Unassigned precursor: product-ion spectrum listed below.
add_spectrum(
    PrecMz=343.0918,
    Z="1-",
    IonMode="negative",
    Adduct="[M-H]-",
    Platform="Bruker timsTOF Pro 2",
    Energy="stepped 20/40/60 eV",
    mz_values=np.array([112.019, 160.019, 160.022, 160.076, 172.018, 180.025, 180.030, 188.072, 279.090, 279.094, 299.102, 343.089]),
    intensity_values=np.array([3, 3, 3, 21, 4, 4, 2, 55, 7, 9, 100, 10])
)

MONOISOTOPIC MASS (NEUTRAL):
344.0984
Parent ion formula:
C15H14F3N2O4-
Major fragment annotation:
299.102 C14H14F3N2O2-, 279.094 C14H13F2N2O2-, 188.072 C11H10NO2-, 160.076 C10H10NO-
Any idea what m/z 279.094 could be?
C14H13F2N2O2-
Neutral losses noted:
CO2 (carbon dioxide) to 299.102
Elemental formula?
C15H15F3N2O4
How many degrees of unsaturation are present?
8
Which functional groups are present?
carboxylic acid, amide, lactam, benzene ring, trifluoromethyl
Report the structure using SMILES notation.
O=C(O)Cc1cccc(NC(=O)C2CC(=O)N(CC(F)(F)F)C2)c1
State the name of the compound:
2-{3-[5-oxo-1-(2,2,2-trifluoroethyl)pyrrolidine-3-amido]phenyl}acetic acid
